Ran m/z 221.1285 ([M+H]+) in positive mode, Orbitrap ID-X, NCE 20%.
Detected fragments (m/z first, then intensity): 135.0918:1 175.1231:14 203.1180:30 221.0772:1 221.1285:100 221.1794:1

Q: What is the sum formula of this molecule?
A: C12H16N2O2
Q: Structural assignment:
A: Cc1ccc(N2CCCC(C(=O)O)C2)nc1
Q: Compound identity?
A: 1-(5-METHYLPYRIDIN-2-YL)PIPERIDINE-3-CARBOXYLIC ACID
